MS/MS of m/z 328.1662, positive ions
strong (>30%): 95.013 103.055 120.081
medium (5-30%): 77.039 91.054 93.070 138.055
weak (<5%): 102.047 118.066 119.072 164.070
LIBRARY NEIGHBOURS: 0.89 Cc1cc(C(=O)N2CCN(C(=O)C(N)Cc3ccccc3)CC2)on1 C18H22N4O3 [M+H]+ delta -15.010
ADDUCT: [M+H]+
CANDIDATE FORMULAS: C11H27ClN5O2P (-0.5 ppm), C18H21N3O3 (+1.9 ppm), C17H26ClNO3 (-3.7 ppm), C15H25ClF3NO (+3.8 ppm); 36 CHNOPSFCl formulas within 10 ppm
FORMULA: C18H21N3O3
FRAGMENTS: 120.081 C8H10N+, 103.055 C8H7+, 95.013 C5H3O2+, 93.070 C7H9+, 77.039 C6H5+
SMILES: NC(Cc1ccccc1)C(=O)N1CCN(C(=O)c2ccco2)CC1
INSTRUMENT: Bruker timsTOF Pro 2
COLLISION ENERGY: 60 eV
CCS: 174.5
